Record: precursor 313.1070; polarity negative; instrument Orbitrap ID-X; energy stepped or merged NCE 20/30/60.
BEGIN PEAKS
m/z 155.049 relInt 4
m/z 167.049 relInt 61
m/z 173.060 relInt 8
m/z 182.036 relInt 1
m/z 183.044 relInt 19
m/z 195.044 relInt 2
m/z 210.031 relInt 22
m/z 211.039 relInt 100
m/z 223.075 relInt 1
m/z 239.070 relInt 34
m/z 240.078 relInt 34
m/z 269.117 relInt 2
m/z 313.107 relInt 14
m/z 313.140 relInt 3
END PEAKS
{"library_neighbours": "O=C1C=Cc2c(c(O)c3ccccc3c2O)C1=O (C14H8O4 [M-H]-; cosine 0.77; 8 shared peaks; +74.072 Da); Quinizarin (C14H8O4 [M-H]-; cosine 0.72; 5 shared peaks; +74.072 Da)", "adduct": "[M-H]-", "neutral_mass": "314.1154", "formula": "C18H18O5", "fragments": "240.078 C15H12O3-; 239.070 C15H11O3-; 211.039 C13H7O3-", "smiles": "C(=O)(O)c1ccccc1C(=O)c1ccc(OCC)c(OCC)c1"}
